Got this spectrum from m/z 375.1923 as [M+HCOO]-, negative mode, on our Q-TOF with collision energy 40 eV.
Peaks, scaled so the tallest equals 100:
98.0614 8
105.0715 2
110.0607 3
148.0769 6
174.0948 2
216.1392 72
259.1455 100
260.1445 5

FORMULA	C19H26N2O3
SMILES	Cc1cc(C)cc(C(=O)N2CCCC(C(=O)NC3CC(O)C3)C2)c1
